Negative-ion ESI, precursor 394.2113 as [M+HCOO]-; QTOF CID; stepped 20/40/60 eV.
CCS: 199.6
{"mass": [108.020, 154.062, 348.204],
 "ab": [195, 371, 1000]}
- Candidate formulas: C16H32ClN3O3 (-0.4 ppm), C17H27N5O3 (+4.9 ppm), C15H29F2N5S (+5.5 ppm), C14H28F5N3O (-6.2 ppm), C12H27F4N5O2 (+8.6 ppm); 20 CHNOPSFCl formulas within 10 ppm
- Based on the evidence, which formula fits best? C17H27N5O3
- Fragment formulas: 348.204 C17H26N5O3-; 154.062 C6H8N3O2-; 108.020 C4H2N3O-
- What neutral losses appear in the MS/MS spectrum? CH2O2 (formic acid from the adduct) to 348.204
- SMILES: CCOC(=O)c1c[nH]n(C2CCN(C(C)C(=O)NC3CC3)CC2)c1=N
